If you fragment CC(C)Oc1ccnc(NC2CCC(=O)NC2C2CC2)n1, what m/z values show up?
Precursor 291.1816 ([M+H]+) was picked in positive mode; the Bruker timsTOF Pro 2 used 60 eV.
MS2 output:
above 30% of base peak: 77.0392 [C6H5+] / 91.0552 [C7H7+] / 95.0247 [C4H3N2O+] / 112.0513 [C4H6N3O+] / 150.0669 [C7H8N3O+] / 162.0666 [C8H8N3O+]
5-30%: 70.0296 [C3H4NO+] / 110.0970 [C7H12N+]
Collision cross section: 176.1
